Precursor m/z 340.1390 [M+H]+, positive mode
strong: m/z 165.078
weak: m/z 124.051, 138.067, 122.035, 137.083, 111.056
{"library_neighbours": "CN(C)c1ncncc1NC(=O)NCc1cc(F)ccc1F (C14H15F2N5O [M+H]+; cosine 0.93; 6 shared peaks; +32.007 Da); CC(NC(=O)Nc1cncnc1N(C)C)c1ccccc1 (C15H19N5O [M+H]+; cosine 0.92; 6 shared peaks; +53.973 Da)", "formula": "C15H16F3N5O", "smiles": "CN(Cc1cc(F)c(F)c(F)c1)C(=O)Nc1cncnc1N(C)C", "instrument": "Bruker timsTOF Pro 2", "collision_energy": "40 eV", "ccs": "174.7"}
